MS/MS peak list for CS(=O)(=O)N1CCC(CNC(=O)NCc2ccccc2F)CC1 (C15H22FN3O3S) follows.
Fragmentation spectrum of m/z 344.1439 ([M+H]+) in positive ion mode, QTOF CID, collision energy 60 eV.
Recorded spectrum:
68.050(3) C4H6N+; 69.070(6) C5H9+; 70.065(3) C4H8N+; 82.065(7) C5H8N+; 83.029(9); 84.081(2) C5H10N+; 89.038(2) C7H5+; 96.081(14) C6H10N+; 97.089(17) C6H11N+; 98.097(50) C6H12N+; 108.012(6) C2H6NO2S+; 109.045(100) C7H6F+; 122.027(4) C3H8NO2S+; 176.074(19) C7H14NO2S+; 178.066(3) C10H9FNO+
Ion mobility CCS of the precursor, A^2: 175.5
